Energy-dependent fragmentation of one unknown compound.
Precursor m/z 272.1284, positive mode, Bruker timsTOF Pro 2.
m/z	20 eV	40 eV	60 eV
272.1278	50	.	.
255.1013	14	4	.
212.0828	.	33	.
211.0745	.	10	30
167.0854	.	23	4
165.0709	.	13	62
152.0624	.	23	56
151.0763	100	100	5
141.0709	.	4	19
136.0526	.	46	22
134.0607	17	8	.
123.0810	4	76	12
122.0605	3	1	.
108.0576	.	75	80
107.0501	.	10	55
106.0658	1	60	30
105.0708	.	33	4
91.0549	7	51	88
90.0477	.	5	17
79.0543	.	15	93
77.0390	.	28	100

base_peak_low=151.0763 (C9H11O2+); base_peak_high=77.0390 (C6H5+)
Which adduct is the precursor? [M+H]+. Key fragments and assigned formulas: 255.1013 C16H15O3+; 212.0828 C14H12O2+; 211.0745 C14H11O2+; 167.0854 C13H11+; 165.0709 C13H9+; 151.0763 C9H11O2+; 136.0526 C8H8O2+; 134.0607 C8H8NO+. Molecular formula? C16H17NO3. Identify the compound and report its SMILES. COc1cc(C)ccc1OCc1ccc(C(N)=O)cc1.
